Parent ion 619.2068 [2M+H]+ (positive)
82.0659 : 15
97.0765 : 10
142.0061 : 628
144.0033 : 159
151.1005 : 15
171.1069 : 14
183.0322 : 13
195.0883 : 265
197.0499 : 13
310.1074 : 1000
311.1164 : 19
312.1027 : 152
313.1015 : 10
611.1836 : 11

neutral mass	309.0993
formula	C13H16ClN5O2
fragments	195.0883 C8H11N4O2+, 142.0061 C6H5ClNO+
rdbe	8
smiles	Cn1cc(Cl)cc1C(=O)N1CCC(O)(Cn2ccnn2)C1
instrument	Bruker timsTOF Pro 2
collision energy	20/40/60 eV combined
ccs	225.3
